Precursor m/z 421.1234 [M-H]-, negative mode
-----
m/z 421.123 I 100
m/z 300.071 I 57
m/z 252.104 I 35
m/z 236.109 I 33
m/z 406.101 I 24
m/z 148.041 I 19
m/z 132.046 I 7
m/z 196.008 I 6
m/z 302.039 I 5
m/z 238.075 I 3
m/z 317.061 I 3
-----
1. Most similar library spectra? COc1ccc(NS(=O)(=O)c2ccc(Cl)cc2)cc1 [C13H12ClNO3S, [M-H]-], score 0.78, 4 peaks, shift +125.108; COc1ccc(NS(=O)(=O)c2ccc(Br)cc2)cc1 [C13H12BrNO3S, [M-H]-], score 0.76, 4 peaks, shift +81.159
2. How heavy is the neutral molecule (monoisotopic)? 422.1300
3. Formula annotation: C23H22N2O4S
4. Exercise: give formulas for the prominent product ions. 406.101 C22H18N2O4S-; 300.071 C16H14NO3S-; 236.109 C16H14NO-; 196.008 C8H6NO3S-; 132.046 C8H6NO-
5. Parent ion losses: CH3 (a methyl radical) to 406.101
6. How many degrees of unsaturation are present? 14
7. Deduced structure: COc1ccc(NS(=O)(=O)c2ccc(C(=O)N3CC(c4ccccc4)C3)cc2)cc1
8. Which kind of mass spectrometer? Bruker timsTOF Pro 2
9. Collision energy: 20/40/60 eV combined
10. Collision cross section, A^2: 209.2
